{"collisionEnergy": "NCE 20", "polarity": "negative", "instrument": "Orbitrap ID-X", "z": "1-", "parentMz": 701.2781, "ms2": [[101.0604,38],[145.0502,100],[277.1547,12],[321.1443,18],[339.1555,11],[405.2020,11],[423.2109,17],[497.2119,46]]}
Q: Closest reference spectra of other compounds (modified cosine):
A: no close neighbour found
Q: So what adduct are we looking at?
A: [M+HCOO]-
Q: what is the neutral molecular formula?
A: C30H44N2O14
Q: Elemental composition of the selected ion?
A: C31H45N2O16-
Q: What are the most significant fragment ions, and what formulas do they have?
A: 497.2119 C23H33N2O10-; 145.0502 C6H9O4-; 101.0604 C5H9O2-
Q: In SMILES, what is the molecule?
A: O=C(OCOC(=O)C1CCCN1C(=O)CCCCC(=O)N1CCCC1C(=O)OCOC(=O)OC1CCOCC1)OC1CCOCC1
Q: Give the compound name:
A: amyloid P-IN-1
